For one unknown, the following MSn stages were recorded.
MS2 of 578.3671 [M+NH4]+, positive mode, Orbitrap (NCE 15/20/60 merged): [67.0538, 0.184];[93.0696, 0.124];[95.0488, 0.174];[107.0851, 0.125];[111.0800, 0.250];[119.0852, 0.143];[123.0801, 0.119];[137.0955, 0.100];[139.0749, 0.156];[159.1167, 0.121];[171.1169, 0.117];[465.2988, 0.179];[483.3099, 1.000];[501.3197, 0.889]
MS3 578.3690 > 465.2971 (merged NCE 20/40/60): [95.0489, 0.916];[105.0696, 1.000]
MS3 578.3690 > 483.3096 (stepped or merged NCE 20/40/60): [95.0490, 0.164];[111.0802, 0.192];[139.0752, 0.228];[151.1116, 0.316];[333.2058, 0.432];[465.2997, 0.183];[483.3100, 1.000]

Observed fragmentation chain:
C32H52NO8+ -(C2H11NO4)-> C30H41O4+
C32H52NO8+ -(C2H9NO3)-> C30H43O5+
Formula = C32H48O8
Smiles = CC(=O)OC(C)(C)C=CC(=O)C(C)(O)C1C(O)CC2(C)C3CC=C4C(CC(O)C(O)C4(C)C)C3(C)C(=O)CC12C
Name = CUCURBITACIN Q1
